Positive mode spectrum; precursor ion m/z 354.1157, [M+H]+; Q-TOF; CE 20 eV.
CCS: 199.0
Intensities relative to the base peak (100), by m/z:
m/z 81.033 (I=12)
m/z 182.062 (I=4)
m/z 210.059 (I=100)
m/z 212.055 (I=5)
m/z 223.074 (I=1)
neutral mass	353.1086
formula	C20H19NO3S
fragments	210.059 C10H12NO2S+; 182.062 C9H12NOS+; 81.033 C5H5O+
groups	amide; thioether; benzene ring; furan
smiles	C(=O)(c1ccc(COc2ccc3ccccc3c2)o1)N1CCSCC1
name	4-{5-[(naphthalen-2-yloxy)methyl]furan-2-carbonyl}thiomorpholine
